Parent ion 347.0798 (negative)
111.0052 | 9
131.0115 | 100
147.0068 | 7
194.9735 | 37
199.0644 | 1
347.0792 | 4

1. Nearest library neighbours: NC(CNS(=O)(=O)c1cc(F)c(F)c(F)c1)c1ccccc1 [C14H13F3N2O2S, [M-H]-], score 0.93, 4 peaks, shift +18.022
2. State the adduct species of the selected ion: [M-H]-
3. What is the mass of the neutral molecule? 348.0868
4. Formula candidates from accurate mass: C13H21ClF3O3P (+0.5 ppm), C13H15F3N4O2S (+0.8 ppm), C14H17FO9 (+4.1 ppm), C11H14F6N4S (+7.9 ppm); 108 CHNOPSFCl formulas within 10 ppm
5. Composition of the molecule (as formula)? C13H15F3N4O2S
6. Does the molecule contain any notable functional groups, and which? sulfonamide; benzene ring; aryl fluoride
7. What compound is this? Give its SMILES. c1(F)cc(S(=O)(=O)NCc2nnc(C(C)C)n2C)cc(F)c1F
8. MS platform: Bruker timsTOF Pro 2
9. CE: 40 eV
10. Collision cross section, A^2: 175.4
